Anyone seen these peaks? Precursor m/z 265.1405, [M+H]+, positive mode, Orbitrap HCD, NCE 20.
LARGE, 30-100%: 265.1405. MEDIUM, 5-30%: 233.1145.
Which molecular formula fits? C11H16N6O2. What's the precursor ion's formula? C11H17N6O2+. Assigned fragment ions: 233.1145 C10H13N6O+. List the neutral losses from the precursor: CH4O (methanol) to 233.1145. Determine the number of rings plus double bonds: 7. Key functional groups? methoxy, secondary amine, piperazine, pyrimidine. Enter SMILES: COCc1cc(=O)n2[nH]c(N3CCNCC3)nc2n1.
